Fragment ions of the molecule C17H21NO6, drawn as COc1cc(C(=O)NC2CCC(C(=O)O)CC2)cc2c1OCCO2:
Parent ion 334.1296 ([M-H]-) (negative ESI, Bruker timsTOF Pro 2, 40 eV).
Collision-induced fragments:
137.0249=65
150.0326=61
165.0555=100
232.0971=13
247.0838=28
290.1391=18
306.0970=22
334.1303=80
Ion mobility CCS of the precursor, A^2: 183.6
